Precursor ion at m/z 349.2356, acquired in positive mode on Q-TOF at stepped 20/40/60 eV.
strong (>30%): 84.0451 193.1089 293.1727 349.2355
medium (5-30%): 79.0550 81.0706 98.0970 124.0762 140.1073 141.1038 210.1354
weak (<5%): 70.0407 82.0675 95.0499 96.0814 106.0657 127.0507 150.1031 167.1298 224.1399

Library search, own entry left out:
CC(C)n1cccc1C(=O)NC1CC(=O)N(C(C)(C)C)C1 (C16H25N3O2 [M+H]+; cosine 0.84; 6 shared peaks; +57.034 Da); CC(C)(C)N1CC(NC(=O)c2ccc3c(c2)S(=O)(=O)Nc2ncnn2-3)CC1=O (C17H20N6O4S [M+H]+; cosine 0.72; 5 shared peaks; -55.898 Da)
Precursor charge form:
[M+H]+
Which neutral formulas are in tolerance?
C22H33FS (-1.1 ppm), C17H28N6O2 (+2.7 ppm), C17H36N2OS2 (+4.1 ppm), C14H32N6O2S (-7.0 ppm), C15H27F3N6 (+9.7 ppm); 23 CHNOPSFCl formulas within 10 ppm
What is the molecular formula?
C17H28N6O2
Which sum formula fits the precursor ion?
C17H29N6O2+
Output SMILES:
CC(C)(C)N1CC(NC(=O)N2CCC(Cn3cncn3)CC2)CC1=O
Molecule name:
N-(1-tert-butyl-5-oxopyrrolidin-3-yl)-4-[(1H-1,2,4-triazol-1-yl)methyl]piperidine-1-carboxamide
